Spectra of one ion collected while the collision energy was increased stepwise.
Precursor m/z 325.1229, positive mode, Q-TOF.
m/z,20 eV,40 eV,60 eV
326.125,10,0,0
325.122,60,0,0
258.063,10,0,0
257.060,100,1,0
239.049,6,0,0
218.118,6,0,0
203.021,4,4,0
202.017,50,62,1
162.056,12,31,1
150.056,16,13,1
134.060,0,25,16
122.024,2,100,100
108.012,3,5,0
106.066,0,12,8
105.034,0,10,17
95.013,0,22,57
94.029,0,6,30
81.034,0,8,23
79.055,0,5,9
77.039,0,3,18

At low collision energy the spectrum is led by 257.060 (C10H13N2O4S+); at high energy, 122.024 (C6H4NO2+) takes over.
{"adduct": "[M+H]+", "fragments": "257.060 C10H13N2O4S+; 202.017 C7H8NO4S+; 162.056 C9H8NO2+; 150.056 C8H8NO2+; 134.060 C8H8NO+; 122.024 C6H4NO2+; 106.066 C7H8N+; 105.034 C7H5O+", "formula": "C15H20N2O4S", "smiles": "C#CCN(C(=O)c1ccc(CNS(C)(=O)=O)o1)C1CCCC1"}
